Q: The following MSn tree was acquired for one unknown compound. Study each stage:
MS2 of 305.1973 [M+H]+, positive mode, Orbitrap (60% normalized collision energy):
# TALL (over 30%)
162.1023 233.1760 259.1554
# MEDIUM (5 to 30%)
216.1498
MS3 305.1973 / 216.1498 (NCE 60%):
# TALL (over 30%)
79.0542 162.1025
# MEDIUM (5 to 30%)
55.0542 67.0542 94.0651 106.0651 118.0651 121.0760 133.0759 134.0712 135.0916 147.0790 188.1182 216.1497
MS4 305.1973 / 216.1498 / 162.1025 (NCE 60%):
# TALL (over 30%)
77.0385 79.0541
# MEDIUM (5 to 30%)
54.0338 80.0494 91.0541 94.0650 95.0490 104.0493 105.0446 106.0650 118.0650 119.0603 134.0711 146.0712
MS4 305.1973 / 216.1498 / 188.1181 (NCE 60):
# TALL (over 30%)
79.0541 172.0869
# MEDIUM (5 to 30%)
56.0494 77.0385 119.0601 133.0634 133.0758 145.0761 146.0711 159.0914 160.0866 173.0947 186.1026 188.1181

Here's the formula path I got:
C16H25N4O2+, minus C3H7NO2 gives C13H18N3+, minus C4H6 gives C9H12N3+
C16H25N4O2+, minus C3H7NO2 gives C13H18N3+, minus C2H4 gives C11H14N3+
1. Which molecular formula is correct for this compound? C16H24N4O2
2. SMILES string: CCOC(=O)NC1CCN(c2ncnc3c2CCCC3)CC1
